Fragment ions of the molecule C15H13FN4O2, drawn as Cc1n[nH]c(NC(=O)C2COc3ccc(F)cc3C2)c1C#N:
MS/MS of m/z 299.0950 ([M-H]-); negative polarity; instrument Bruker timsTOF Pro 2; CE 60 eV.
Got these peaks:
# BIG PEAKS (over 30%)
121.0518 [C5H5N4-] 137.0402 133.0515 [C6H5N4-]
# MID-SIZE PEAKS (5 to 30%)
151.0566 [C9H8FO-] 131.0357 [C6H3N4-] 90.0097 [C4N3-] 106.0411 [C5H4N3-] 135.0248 [C8H4FO-] 147.0313 [C6H3N4O-] 120.0437 65.0147 124.0328
Ion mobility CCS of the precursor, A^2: 169.3
